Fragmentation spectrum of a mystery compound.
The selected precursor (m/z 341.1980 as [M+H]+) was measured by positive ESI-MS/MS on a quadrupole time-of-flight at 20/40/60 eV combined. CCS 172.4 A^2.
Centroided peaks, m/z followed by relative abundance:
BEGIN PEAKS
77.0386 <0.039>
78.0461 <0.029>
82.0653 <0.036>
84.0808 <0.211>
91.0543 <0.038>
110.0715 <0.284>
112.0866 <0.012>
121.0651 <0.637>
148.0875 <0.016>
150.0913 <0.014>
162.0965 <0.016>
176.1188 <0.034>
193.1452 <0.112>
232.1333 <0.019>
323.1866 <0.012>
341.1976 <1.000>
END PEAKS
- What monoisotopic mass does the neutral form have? 340.1899
- Looking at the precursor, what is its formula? C19H25N4O2+
- Which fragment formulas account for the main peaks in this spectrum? 121.0651 C8H9O+; 110.0715 C5H8N3+; 84.0808 C5H10N+
- Propose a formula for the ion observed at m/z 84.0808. C5H10N+
- Seeing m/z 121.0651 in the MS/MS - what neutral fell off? C11H16N4O
- Diagnostic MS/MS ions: 121.0651 = methoxybenzyl, 91.0543 = benzyl/tropylium, 84.0808 = tetrahydropyridinium (piperidine type), 77.0386 = phenyl
- Assigned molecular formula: C19H24N4O2
- Sum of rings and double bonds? 10
- Please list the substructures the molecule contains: amide, methoxy, aniline nitrogen, benzene ring, piperidine
- Proposed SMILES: COc1ccc(CC(=O)N2CCC(Nc3ccc(C)nn3)CC2)cc1
